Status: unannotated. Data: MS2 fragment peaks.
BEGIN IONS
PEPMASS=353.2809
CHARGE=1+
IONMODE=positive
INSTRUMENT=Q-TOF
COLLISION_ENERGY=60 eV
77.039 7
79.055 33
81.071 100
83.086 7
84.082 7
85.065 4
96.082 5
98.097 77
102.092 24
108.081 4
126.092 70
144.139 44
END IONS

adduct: [M+H]+
neutral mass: 352.2726
fragments: 144.139 C8H18NO+, 126.092 C7H12NO+, 102.092 C5H12NO+, 98.097 C6H12N+, 84.082 C5H10N+, 81.071 C6H9+, 79.055 C6H7+, 77.039 C6H5+
formula: C20H36N2O3
rdbe: 4
groups: amide, piperidine
smiles: CCOCC1CCCN(C(=O)C2CCC(NC(=O)C(C)(C)C)CC2)C1
name: N-{4-[3-(ethoxymethyl)piperidine-1-carbonyl]cyclohexyl}-2,2-dimethylpropanamide
